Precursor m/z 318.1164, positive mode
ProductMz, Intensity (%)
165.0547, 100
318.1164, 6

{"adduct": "[M+H]+", "neutral_mass": "317.1086", "formula": "C17H19NO3S", "smiles": "COc1ccc(C(=O)NCC2(c3ccsc3)CC2)c(OC)c1", "name": "2,4-dimethoxy-N-{[1-(thiophen-3-yl)cyclopropyl]methyl}benzamide", "instrument": "Orbitrap ID-X", "collision_energy": "NCE 20%"}
